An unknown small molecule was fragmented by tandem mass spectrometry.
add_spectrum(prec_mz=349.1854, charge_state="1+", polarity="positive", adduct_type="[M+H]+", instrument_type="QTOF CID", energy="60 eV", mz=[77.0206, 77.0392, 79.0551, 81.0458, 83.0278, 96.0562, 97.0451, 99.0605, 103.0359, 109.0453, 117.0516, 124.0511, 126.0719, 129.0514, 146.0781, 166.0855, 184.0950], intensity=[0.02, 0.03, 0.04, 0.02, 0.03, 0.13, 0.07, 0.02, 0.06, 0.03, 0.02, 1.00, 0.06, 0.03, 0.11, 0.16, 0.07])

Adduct [M+H]+ -> M = 349.1854 - 1.0073 = 348.1781 Da
Taking C15H23F3N4O2 from the 43 candidates at 10 ppm (+2.3 ppm error, RDBE 5).
Observed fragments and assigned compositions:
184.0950 C7H13F3NO+, loss of C8H11N3O
146.0781 C7H10F2N+, loss of C8H14FN3O2
124.0511 C5H6N3O+, loss of C10H18F3NO
103.0359 C5H5F2+, loss of C10H19FN4O2
96.0562 C4H6N3+, loss of C11H18F3NO2
Observed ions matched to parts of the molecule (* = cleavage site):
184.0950 *N1CCCC(O)(C(F)(F)F)CC1
124.0511 *C(=O)Nc1cc(C)n(*)n1
96.0562 *Nc1cc(C)n(*)n1
Structure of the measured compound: 4-hydroxy-N-[5-methyl-1-(propan-2-yl)-1H-pyrazol-3-yl]-4-(trifluoromethyl)azepane-1-carboxamide, C15H23F3N4O2, Cc1cc(NC(=O)N2CCCC(O)(C(F)(F)F)CC2)nn1C(C)C.
